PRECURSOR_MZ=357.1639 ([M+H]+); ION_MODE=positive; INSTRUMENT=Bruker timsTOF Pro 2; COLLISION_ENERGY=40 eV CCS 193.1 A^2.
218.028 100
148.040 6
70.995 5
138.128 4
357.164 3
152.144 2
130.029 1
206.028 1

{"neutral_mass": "356.1558", "formula": "C20H24N2O2S", "fragments": "218.028 C11H8NO2S+, 138.128 C9H16N+", "smiles": "CC=CCC1CCCN(Cc2csc(-c3ccc(C(=O)O)cc3)n2)C1", "name": "4-(4-{[3-(but-2-en-1-yl)piperidin-1-yl]methyl}-1,3-thiazol-2-yl)benzoic acid"}
